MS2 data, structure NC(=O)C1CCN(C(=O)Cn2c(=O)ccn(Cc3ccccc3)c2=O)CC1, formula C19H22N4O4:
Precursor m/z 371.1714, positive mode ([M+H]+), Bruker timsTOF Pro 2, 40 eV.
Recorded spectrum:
strong (>30%): 91.055 [C7H7+] 120.081 215.082 [C12H11N2O2+]
medium (5-30%): 96.008 [C4H2NO2+] 112.076 [C6H10NO+] 129.103 [C6H13N2O+]
weak (<5%): 82.029 [C4H4NO+] 243.077 [C13H11N2O3+]
